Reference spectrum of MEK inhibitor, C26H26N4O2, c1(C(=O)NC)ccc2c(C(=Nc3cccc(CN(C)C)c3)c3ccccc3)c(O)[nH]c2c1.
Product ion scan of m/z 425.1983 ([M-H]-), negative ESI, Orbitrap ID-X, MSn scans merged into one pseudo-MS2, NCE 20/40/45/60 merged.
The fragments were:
[157.0406, 98]
[192.0815, 133]
[214.0617, 196]
[249.1026, 169]
[324.1255, 87]
[380.1391, 145]
[381.1467, 146]
[425.1971, 1000]
